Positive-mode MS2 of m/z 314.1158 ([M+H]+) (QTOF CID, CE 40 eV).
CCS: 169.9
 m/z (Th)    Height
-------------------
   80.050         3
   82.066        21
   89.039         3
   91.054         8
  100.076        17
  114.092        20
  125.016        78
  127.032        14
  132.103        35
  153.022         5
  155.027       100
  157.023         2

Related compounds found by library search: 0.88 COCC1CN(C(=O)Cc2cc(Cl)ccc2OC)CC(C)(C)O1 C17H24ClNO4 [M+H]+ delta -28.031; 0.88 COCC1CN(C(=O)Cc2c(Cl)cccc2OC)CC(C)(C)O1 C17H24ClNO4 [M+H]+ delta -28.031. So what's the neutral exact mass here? 313.1081. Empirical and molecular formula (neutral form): C15H20ClNO4. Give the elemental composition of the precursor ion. C15H21ClNO4+. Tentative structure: COc1ccc(Cl)cc1CC(=O)N1CC(OC)CC1CO.
